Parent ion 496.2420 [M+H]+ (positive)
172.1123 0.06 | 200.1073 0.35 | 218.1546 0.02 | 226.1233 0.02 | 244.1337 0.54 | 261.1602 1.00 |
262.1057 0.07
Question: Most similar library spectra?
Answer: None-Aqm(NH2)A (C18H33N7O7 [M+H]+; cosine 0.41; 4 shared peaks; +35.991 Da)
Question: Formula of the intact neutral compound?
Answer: C25H32F3N3O4
Question: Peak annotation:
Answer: 262.1057 C12H15F3NO2+, 261.1602 C15H21N2O2+, 244.1337 C15H18NO2+, 200.1073 C13H14NO+, 172.1123 C12H14N+
Question: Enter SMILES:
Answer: CC(Cc1cc2c(c(C(N)=O)c1)N(CCCO)CC2)NCCOc1ccccc1OCC(F)(F)F
Question: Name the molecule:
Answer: Silodosin
Question: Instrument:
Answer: Orbitrap ID-X
Question: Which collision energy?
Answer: NCE 30%
